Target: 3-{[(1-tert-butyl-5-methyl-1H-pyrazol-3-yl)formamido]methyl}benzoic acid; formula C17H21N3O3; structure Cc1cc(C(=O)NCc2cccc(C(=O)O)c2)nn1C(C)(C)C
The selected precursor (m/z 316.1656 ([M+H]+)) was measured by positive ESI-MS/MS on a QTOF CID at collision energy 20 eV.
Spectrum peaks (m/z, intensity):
MAJOR, > 30 %: m/z 135.0444,242.0933,260.1033
MODERATE, 5–30 %: m/z 109.0400,134.0604,243.0769
MINOR, ≤ 5 %: m/z 217.0971,316.1660
